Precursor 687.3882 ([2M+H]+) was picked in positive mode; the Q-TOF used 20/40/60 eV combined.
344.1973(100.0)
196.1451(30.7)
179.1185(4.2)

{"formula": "C19H25N3O3", "fragments": "344.1973 C19H26N3O3+, 196.1451 C10H18N3O+, 179.1185 C10H15N2O+", "smiles": "Cc1cc(C)c(O)c(C(=O)NC2CCc3c(nc(C)n3CCO)C2)c1"}
